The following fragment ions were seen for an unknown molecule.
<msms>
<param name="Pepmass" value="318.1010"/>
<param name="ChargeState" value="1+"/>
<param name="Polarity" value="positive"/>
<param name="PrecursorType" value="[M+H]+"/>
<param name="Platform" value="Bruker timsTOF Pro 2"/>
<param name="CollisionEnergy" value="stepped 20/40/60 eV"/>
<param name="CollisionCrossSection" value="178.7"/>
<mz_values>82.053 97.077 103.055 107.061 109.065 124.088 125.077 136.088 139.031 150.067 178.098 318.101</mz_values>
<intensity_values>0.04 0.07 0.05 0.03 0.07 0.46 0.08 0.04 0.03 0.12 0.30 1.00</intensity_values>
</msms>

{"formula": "C16H16ClN3O2", "smiles": "CCc1ncc(NC(=O)C2COc3ccc(Cl)cc3C2)cn1"}
